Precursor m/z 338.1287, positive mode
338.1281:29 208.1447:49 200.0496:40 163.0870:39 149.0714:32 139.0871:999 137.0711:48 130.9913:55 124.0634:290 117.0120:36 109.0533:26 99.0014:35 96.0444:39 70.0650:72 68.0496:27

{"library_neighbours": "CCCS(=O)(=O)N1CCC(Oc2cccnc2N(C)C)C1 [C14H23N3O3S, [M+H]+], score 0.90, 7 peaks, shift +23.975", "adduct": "[M+H]+", "neutral_mass": "337.1209", "candidate_formulas": "C14H17ClFN7 (-1.1 ppm), C14H19N5O3S (+1.7 ppm), C19H16FN3O2 (-3.7 ppm), C10H18F2N7O2P (-4.0 ppm); 62 CHNOPSFCl formulas within 10 ppm", "formula": "C14H19N5O3S", "precursor_ion": "C14H20N5O3S+", "name": "3-{[(3S)-1-(1H-imidazole-4-sulfonyl)pyrrolidin-3-yl]oxy}-N,N-dimethylpyridin-2-amine", "smiles": "CN(C)c1ncccc1OC1CCN(S(=O)(=O)c2c[nH]cn2)C1", "instrument": "Bruker timsTOF Pro 2", "collision_energy": "40 eV", "ccs": "170.3"}
